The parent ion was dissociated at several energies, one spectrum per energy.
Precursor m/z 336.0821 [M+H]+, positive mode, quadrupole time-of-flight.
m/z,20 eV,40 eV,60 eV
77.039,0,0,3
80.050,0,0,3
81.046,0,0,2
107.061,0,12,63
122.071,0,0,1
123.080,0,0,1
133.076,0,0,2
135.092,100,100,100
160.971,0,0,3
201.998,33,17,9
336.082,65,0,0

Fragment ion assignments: 201.998 C6H9BrN3+, 135.092 C8H11N2+, 107.061 C6H7N2+
Q: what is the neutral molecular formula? C14H18BrN5
Candidate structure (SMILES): c12c(CNc3nc(C)nc(C)c3Br)cnn1CCCC2
